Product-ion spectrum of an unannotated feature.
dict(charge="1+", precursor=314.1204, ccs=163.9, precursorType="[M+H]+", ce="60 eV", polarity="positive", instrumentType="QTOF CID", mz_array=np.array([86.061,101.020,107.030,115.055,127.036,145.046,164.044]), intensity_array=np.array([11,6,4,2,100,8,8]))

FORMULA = C15H17F2NO4
SMILES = O=C(O)C1CN(C(=O)CCCc2ccc(F)c(F)c2)CCO1
